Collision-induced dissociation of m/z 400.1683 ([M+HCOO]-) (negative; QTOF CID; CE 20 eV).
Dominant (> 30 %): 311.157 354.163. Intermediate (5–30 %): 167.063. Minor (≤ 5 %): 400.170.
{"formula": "C20H22FN3O2", "fragments": "354.163 C20H21FN3O2-; 311.157 C19H20FN2O-; 167.063 C8H8FN2O-", "smiles": "Fc1ccc(C(NC(=O)NCC2(c3ccccc3C)CC2)C(N)=O)cc1", "name": "2-(4-fluorophenyl)-2-[({[1-(2-methylphenyl)cyclopropyl]methyl}carbamoyl)amino]acetamide"}
